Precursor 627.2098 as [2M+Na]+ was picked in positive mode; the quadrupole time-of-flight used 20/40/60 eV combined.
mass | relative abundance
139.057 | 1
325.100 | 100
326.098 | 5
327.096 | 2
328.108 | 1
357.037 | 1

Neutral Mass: 302.1100
Formula: C13H19FN2O3S
Smiles: CNS(=O)(=O)C1CCN(Cc2ccc(OC)c(F)c2)C1
Name: 1-[(3-fluoro-4-methoxyphenyl)methyl]-N-methylpyrrolidine-3-sulfonamide
